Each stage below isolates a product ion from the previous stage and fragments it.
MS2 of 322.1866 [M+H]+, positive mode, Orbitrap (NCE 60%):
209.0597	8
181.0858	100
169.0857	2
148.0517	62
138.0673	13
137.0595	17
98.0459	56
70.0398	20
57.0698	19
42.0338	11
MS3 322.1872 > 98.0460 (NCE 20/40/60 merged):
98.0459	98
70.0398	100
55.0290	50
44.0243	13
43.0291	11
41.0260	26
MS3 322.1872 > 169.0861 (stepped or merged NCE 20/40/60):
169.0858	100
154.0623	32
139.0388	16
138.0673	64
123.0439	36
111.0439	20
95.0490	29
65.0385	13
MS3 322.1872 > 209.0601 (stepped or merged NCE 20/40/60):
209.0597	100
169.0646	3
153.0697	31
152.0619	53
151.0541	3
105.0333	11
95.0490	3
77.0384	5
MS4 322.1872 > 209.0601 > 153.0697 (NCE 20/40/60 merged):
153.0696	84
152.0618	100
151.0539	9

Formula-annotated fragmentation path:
C15H24N5O3+ -(C13H20O3)-> C2H4N5+
C15H24N5O3+ -(C6H11N5)-> C9H13O3+
FORMULA	C15H23N5O3
SMILES	CCCCn1nnc(NCc2cc(OC)c(OC)c(OC)c2)n1
